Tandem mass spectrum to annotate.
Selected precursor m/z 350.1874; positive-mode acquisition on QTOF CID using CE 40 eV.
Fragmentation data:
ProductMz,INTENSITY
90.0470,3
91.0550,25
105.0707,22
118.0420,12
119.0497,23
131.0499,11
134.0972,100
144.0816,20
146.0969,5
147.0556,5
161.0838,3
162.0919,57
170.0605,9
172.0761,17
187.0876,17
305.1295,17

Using [M+H]+, the arithmetic 350.1874 - 1.0073 gives 349.1801 Da for M.
Exam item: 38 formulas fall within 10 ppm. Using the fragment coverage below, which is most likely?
C18H24FN3O3 -0.1 ppm, 100%
C21H23N3O2 +3.1 ppm, 100%
C16H24ClN7 +5.6 ppm, 100%
Product-ion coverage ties C21H23N3O2 with C16H24ClN7; formula assigned as C21H23N3O2 (+3.1 ppm, RDBE 12).
Product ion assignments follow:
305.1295 C19H17N2O2+, loss of dimethylamine or ethylamine (C2H7N)
187.0876 C11H11N2O+, loss of C10H13NO
162.0919 C10H12NO+, loss of C11H12N2O
144.0816 C10H10N+, loss of C11H14N2O2
134.0972 C9H12N+, loss of C12H12N2O2
119.0497 C8H7O+, loss of C13H17N3O
91.0550 C7H7+, loss of C14H17N3O2; benzyl/tropylium
Fragmentation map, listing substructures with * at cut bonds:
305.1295 *C(=O)c1ccc(CNC(=O)c2cccc(N3CC=CC3)c2)cc1
187.0876 *NC(=O)c1cccc(N2CC=CC2)c1
162.0919 *Cc1ccc(C(=O)N(C)C)cc1
144.0816 *c1cccc(N2CC=CC2)c1
Taken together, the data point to CN(C)C(=O)c1ccc(CNC(=O)c2cccc(N3CC=CC3)c2)cc1 (C21H23N3O2).
